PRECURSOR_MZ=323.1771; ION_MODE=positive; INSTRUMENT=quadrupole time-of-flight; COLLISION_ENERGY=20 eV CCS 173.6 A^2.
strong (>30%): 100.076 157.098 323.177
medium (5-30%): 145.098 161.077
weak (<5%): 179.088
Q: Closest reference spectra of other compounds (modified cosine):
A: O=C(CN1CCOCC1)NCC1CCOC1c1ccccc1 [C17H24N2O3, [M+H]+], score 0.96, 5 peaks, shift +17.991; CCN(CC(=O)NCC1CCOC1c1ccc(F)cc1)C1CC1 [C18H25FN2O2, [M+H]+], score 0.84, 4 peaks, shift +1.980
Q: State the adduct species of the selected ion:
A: [M+H]+
Q: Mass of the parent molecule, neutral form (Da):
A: 322.1693
Q: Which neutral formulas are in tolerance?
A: C10H23FN8OS (-0.4 ppm), C17H23FN2O3 (+1.7 ppm), C17H26N2O2S (-5.2 ppm); 27 CHNOPSFCl formulas within 10 ppm
Q: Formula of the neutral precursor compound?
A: C17H23FN2O3
Q: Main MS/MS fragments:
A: 161.077 C11H10F+; 157.098 C7H13N2O2+; 145.098 C6H13N2O2+; 100.076 C5H10NO+
Q: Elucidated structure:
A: Fc1ccc(C2OCCC2CNC(=O)CN2CCOCC2)cc1
Q: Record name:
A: N-{[(2R,3S)-2-(4-fluorophenyl)oxolan-3-yl]methyl}-2-(morpholin-4-yl)acetamide
